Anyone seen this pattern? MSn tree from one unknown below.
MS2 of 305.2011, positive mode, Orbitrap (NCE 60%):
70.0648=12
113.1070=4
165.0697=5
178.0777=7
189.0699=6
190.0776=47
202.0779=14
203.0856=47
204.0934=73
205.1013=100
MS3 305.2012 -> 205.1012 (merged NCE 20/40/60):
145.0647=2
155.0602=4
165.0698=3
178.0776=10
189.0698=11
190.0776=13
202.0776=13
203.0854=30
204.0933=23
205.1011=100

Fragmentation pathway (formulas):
C21H25N2+ -(C5H12N2)-> C16H13+
In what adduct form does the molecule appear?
[M+H]+
Molecular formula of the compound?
C21H24N2
Identify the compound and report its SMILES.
CN1CCN(CC2c3ccccc3C=Cc3ccccc32)CC1
